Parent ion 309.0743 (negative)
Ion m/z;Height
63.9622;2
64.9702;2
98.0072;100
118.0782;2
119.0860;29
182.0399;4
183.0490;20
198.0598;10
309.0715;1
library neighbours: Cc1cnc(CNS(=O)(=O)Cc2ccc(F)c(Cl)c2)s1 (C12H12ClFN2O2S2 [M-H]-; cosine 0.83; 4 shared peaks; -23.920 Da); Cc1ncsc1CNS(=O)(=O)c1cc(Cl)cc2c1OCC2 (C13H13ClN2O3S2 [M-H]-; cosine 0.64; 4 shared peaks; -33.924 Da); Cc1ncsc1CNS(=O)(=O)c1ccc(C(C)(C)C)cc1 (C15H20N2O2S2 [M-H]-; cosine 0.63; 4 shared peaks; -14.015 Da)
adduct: [M-H]-
formula: C14H18N2O2S2
fragments: 198.0598 C9H12NO2S-; 183.0490 C9H11O2S-; 182.0399 C9H10O2S-; 119.0860 C9H11-; 98.0072 C4H4NS-
smiles: O=S(=O)(NCc1cnc(C)s1)c1c(C)cc(C)cc1C
name: 2,4,6-trimethyl-N-[(2-methyl-1,3-thiazol-5-yl)methyl]benzene-1-sulfonamide
instrument: Bruker timsTOF Pro 2
collision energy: 40 eV
ccs: 171.0
